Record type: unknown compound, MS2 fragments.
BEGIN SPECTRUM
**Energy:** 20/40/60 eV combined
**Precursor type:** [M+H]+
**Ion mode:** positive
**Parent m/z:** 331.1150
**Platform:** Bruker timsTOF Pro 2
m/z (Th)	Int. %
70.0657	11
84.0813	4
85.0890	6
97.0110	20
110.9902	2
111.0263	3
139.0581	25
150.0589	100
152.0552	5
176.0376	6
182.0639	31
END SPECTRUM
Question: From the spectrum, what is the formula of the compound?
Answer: C14H22N2O3S2
Question: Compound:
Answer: 2-methyl-N-[2-methyl-2-(thiophen-2-yl)propyl]-1,1-dioxo-1lambda6-thiomorpholine-4-carboxamide
Question: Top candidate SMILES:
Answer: CC1CN(C(=O)NCC(C)(C)c2cccs2)CCS1(=O)=O
